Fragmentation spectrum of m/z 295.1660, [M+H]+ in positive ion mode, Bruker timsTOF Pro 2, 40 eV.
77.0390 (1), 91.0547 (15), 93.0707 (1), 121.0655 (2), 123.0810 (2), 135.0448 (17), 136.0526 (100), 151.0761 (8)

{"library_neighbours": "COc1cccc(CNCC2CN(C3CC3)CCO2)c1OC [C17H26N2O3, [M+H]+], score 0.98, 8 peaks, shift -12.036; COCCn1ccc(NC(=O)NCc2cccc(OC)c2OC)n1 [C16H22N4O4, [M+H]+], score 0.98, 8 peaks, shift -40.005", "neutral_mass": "294.1580", "candidate_formulas": "C15H22N2O4 (+2.6 ppm), C13H19FN6O (-5.8 ppm), C9H23N6O3P (+6.1 ppm), C15H22F4O (-6.6 ppm), C15H25ClF2O (+8.6 ppm); 22 CHNOPSFCl formulas within 10 ppm", "formula": "C15H22N2O4", "fragments": "151.0761 C9H11O2+, 136.0526 C8H8O2+, 135.0448 C8H7O2+, 91.0547 C7H7+", "smiles": "NC(=O)C1C(C)OCCN1Cc1cccc(OC)c1OC"}
